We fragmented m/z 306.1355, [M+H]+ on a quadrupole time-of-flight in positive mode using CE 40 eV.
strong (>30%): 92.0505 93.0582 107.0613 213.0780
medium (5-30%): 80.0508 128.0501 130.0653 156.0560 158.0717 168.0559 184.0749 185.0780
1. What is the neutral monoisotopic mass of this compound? 305.1277
2. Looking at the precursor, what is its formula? C17H16N5O+
3. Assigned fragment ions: 213.0780 C11H9N4O+, 168.0559 C10H6N3+, 107.0613 C6H7N2+, 93.0582 C6H7N+, 92.0505 C6H6N+, 80.0508 C5H6N+
4. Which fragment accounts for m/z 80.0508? C5H6N+
5. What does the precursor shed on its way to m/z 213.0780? C6H7N
6. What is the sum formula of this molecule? C17H15N5O
7. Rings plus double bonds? 13
8. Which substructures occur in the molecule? amide, aniline nitrogen, benzene ring, pyridine
9. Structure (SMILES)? O=C(Nc1ccccc1)c1ccc(NCc2ccncc2)nn1
